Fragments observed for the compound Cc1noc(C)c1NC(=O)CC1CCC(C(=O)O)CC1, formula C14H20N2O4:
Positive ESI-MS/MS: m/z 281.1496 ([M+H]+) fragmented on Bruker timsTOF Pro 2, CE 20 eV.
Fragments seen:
strong, >30%: [81.0710 [C6H9+] / 95.0864 [C7H11+] / 113.0719 [C5H9N2O+] / 123.0812 [C8H11O+] / 235.1448 [C13H19N2O2+] / 281.1502 [C14H21N2O4+]]
medium, 5-30%: [96.0454 [C5H6NO+] / 141.0919 [C8H13O2+]]
